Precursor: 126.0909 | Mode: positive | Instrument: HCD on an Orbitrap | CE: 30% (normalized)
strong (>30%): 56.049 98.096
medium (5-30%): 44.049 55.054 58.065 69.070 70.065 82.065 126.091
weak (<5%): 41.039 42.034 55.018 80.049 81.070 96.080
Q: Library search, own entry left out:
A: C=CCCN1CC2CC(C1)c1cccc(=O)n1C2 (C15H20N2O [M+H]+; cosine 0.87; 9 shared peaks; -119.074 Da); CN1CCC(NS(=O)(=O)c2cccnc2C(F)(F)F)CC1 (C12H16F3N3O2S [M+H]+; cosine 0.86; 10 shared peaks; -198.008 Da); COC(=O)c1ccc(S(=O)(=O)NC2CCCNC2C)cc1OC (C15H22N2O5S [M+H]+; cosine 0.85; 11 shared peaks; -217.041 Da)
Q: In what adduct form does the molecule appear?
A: [M+H-H2O]+
Q: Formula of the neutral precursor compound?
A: C7H13NO2
Q: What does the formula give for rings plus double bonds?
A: 2
Q: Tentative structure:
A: C1(C(=O)O)CCCNC1C
Q: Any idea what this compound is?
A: 2-Methylpiperidine-3-carboxylic acid
